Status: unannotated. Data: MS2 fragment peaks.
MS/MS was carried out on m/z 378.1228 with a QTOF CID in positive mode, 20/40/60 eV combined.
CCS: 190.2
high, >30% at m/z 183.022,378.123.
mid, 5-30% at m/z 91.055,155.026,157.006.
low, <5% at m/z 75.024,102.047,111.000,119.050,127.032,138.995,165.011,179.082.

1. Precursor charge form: [M+H]+
2. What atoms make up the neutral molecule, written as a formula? C18H20ClN3O4
3. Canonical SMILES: O=C(NCc1cc(Cl)c2c(c1)OCCO2)c1ncoc1C1CCNCC1
